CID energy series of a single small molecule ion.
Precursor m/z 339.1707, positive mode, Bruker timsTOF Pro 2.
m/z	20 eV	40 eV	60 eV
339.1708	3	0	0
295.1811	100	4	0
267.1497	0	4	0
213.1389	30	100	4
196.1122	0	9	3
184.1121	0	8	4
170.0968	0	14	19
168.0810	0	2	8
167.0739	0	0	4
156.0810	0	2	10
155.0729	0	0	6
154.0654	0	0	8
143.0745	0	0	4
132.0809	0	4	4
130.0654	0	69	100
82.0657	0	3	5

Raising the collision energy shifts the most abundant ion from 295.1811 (C19H23N2O+) to 130.0654 (C9H8N+).
ADDUCT: [M+H]+
FRAGMENTS: 295.1811 C19H23N2O+; 213.1389 C14H17N2+; 170.0968 C12H12N+; 130.0654 C9H8N+
FORMULA: C20H22N2O3
SMILES: O=C(O)C1(C(=O)N2CCC(c3ccnc4ccccc34)CC2)CCC1
